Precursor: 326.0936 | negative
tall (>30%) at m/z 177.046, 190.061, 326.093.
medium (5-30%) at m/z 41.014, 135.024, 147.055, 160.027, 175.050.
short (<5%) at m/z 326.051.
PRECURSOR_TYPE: [M-H]-. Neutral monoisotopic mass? 327.1019. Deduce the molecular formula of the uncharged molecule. C17H14FN3O3. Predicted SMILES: COc1cccc(-c2nnc(NC(=O)Cc3ccc(F)cc3)o2)c1. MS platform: Orbitrap ID-X. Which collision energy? stepped or merged NCE 20/30/60.
